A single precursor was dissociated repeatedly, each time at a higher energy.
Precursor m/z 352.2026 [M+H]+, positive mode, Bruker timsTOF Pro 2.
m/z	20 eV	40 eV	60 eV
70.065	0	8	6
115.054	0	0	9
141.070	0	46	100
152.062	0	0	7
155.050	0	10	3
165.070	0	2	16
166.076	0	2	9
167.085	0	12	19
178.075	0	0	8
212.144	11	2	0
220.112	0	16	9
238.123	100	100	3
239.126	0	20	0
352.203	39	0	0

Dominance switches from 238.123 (C16H16NO+) to 141.070 (C11H9+) across the collision energy range.
Q: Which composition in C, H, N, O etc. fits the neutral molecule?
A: C21H25N3O2
Q: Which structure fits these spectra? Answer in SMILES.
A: CN1CCC(NC(=O)N2CCCC2Cc2ccc3ccccc3c2)C1=O
Q: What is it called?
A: N-(1-methyl-2-oxopyrrolidin-3-yl)-2-[(naphthalen-2-yl)methyl]pyrrolidine-1-carboxamide
